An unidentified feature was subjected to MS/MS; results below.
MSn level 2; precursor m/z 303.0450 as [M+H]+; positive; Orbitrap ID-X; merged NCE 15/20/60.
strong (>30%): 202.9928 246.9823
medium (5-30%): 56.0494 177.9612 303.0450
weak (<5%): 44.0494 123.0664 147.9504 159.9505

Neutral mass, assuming [M+H]+: 303.0450 - 1.0073 = 302.0377 Da.
Allowing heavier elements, C10H15BrN4O2 fits at -0.4 ppm (RDBE 5).
Fragment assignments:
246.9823 C6H8BrN4O2+, loss of butene (C4H8)
202.9928 C5H8BrN4+, loss of C5H8O2 (Boc group as isobutene + CO2)
147.9504 C2H3BrN3+, loss of C8H13NO2
123.0664 C5H7N4+, loss of C5H9BrO2
56.0494 C3H6N+, loss of C7H10BrN3O2
44.0494 C2H6N+, loss of C8H10BrN3O2
Matched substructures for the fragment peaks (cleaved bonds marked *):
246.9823 *OC(=O)N1CCn2c(Br)nnc2C1
202.9928 *N1CCn2c(Br)nnc2C1
147.9504 *c1nnc(Br)n1*
123.0664 *c1nnc2n1CCN(*)C2
Structure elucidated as CC(C)(C)OC(=O)N1CCn2c(Br)nnc2C1; its formula is C10H15BrN4O2.
